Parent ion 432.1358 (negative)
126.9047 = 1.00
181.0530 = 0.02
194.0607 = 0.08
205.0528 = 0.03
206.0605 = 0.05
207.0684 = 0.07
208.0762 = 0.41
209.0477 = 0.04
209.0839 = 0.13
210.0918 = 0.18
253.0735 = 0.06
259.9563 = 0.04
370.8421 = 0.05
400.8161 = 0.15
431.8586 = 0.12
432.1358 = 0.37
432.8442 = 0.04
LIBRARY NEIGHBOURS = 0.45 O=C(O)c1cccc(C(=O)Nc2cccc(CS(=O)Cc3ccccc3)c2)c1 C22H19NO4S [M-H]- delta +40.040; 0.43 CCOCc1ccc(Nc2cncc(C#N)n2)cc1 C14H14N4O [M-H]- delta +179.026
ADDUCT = [M-H]-
FORMULA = C26H24ClNO3
PRECURSOR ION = C26H23ClNO3-
FRAGMENTS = 210.0918 C14H12NO-; 209.0839 C14H11NO-; 208.0762 C14H10NO-
SMILES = CC(Oc1ccc2ncc(C=CC(=O)O)c(C3CC3)c2c1)c1c(Cl)cccc1C1CC1
INSTRUMENT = Orbitrap ID-X, MSn scans merged into one pseudo-MS2
COLLISION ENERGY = NCE 20/30/40/60 merged
